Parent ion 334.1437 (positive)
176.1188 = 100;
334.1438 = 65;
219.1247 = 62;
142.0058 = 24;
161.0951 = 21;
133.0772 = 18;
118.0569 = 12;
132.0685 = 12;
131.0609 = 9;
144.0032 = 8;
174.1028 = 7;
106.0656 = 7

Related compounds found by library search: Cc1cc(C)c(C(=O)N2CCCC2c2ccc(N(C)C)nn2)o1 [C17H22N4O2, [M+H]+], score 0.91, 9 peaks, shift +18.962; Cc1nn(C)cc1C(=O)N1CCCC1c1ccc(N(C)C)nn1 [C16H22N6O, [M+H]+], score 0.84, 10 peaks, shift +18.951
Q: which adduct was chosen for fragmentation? [M+H]+
Monoisotopic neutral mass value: 333.1356
So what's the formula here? C16H20ClN5O
Best-matching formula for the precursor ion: C16H21ClN5O+
Fragment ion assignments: 219.1247 C11H15N4O+, 176.1188 C10H14N3+, 142.0058 C6H5ClNO+
What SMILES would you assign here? CN(C)c1ccc(C2CCCN2C(=O)c2cc(Cl)cn2C)nn1
Instrument: Bruker timsTOF Pro 2
CE: stepped 20/40/60 eV
CCS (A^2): 181.8
